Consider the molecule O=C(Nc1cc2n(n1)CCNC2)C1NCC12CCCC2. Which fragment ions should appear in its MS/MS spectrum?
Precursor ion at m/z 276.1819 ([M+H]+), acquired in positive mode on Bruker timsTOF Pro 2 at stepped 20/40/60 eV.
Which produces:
strong (>30%): 139.0985 [C6H11N4+] 165.0777 [C7H9N4O+] 247.1559 [C13H19N4O+] 276.1824 [C14H22N5O+]
medium (5-30%): 96.0564 [C4H6N3+] 110.0723 [C5H8N3+] 110.0973 [C7H12N+] 122.0358 [C5H4N3O+] 149.0830 [C7H9N4+] 229.1456 [C13H17N4+]
